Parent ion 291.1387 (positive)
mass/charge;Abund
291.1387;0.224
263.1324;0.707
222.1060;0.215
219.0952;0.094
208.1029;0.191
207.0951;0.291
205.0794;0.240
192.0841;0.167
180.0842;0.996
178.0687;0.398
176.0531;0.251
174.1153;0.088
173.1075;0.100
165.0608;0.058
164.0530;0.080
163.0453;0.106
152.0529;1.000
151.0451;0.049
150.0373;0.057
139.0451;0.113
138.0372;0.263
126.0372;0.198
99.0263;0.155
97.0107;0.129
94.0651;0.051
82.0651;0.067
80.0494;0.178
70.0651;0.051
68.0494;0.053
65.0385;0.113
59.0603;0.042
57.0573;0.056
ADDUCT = [M+H]+
FORMULA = C13H18N6S
FRAGMENTS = 180.0842 C10H14NS+; 178.0687 C10H12NS+; 152.0529 C8H10NS+
SMILES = Cn1nnnc1N1CCCC(c2nc3c(s2)CCC3)C1
INSTRUMENT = Orbitrap ID-X
COLLISION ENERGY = stepped or merged NCE 20/30/60
